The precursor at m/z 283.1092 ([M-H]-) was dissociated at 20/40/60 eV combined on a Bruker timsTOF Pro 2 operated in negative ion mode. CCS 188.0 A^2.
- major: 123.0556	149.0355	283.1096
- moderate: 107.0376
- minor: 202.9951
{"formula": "C16H16N2O3", "smiles": "O=C(NCc1cncc(O)c1)C1OCCc2ccccc21", "name": "N-[(5-hydroxypyridin-3-yl)methyl]-3,4-dihydro-1H-2-benzopyran-1-carboxamide"}
